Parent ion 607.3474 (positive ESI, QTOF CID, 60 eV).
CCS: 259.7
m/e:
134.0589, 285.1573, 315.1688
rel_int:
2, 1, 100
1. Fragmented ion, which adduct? [2M+Na]+
2. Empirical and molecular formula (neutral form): C16H24N2O3
3. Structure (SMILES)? CC(C)c1cc(C(=O)NC2CCOC23CCCCC3)no1
